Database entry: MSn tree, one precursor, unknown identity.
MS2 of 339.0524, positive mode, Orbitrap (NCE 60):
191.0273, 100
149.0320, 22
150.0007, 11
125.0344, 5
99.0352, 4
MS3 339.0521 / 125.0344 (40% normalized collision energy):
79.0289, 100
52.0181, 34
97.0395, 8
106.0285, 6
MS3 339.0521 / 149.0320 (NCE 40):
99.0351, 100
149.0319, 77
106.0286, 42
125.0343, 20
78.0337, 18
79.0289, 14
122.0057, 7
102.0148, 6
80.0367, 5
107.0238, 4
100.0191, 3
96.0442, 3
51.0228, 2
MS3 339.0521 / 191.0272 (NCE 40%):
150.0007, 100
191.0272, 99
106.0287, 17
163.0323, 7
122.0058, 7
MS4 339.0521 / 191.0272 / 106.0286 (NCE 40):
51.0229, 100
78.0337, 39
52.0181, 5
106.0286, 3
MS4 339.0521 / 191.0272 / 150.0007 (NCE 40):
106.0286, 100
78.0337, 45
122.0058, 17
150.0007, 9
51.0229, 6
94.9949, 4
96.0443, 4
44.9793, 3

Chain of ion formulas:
C14H10F3N4OS+, minus C9H6N2OS gives C5H4F3N2+
C14H10F3N4OS+, minus C5H3F3N2 gives C9H7N2OS+, minus C2H3N gives C7H4NOS+
Question: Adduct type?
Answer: [M+H]+
Question: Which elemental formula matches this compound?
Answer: C14H9F3N4OS
Question: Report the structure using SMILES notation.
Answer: Cc1nc2cc(NC(=O)c3nccc(C(F)(F)F)n3)ccc2s1
